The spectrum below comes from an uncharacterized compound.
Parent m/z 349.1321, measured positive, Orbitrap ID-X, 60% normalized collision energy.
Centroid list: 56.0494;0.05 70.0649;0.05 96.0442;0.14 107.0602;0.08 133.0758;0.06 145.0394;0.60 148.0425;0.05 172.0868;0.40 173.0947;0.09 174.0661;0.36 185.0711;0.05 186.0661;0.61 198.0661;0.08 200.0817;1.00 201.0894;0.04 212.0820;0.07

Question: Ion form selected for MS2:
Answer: [M+H]+
Question: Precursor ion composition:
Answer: C16H21N4O3S+
Question: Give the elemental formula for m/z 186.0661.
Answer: C10H8N3O+
Question: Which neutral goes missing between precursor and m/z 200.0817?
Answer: C5H11NO2S
Question: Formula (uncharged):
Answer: C16H20N4O3S
Question: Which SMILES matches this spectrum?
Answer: CN(CC1CN(c2cc(=O)n3ccccc3n2)C1)S(=O)(=O)C1CC1
